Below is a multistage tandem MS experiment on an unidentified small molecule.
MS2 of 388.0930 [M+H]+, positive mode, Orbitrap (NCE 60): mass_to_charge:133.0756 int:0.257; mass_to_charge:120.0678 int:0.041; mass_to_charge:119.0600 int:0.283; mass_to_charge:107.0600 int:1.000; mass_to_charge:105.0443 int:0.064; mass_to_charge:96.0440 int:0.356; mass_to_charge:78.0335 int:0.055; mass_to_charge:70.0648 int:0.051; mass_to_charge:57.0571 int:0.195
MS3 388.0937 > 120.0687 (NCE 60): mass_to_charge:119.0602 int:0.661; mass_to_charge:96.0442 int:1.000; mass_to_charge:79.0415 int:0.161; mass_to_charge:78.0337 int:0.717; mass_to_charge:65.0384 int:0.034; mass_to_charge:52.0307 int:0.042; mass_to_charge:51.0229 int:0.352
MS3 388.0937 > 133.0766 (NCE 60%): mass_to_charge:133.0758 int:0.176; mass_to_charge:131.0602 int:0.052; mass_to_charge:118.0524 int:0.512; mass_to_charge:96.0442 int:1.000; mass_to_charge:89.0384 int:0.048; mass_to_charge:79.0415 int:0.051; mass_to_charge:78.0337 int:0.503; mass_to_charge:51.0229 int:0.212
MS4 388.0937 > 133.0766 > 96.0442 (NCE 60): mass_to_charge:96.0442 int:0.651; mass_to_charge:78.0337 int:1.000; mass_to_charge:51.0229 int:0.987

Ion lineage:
C16H17F3N3O3S+ -(C9H9F3NO3S)-> C7H8N2+
C16H17F3N3O3S+ -(C8H8F3NO3S)-> C8H9N2+
FORMULA: C16H16F3N3O3S
SMILES: CN(C1CN(c2ccccn2)C1)S(=O)(=O)c1ccccc1OC(F)(F)F
